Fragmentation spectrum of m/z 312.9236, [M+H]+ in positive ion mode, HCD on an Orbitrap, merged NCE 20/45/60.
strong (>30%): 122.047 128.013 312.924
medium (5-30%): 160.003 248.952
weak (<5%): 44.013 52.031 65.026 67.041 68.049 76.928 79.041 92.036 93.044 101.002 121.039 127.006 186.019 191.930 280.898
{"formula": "C7H6ClIN2O2", "smiles": "O=C(OC)c1cc(N)nc(Cl)c1I"}
